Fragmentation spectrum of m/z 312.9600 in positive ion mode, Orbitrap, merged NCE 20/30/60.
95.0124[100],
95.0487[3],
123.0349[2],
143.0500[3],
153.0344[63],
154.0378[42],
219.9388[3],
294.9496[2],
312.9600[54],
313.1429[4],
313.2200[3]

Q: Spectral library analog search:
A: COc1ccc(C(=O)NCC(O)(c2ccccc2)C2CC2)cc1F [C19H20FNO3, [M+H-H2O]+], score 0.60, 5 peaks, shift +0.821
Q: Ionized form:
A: [M+H]+
Q: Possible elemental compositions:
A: C12H6Cl2N2O2S (+0.1 ppm), C10HF5O4S (+3.7 ppm), C6H10ClFO7S2 (-4.3 ppm); 27 CHNOPSFCl formulas within 5 ppm
Q: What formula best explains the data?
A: C12H6Cl2N2O2S
Q: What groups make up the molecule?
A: amide; benzene ring; furan; thiazole; aryl chloride
Q: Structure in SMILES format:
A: O=C(Nc1nc2c(Cl)ccc(Cl)c2s1)c1ccco1
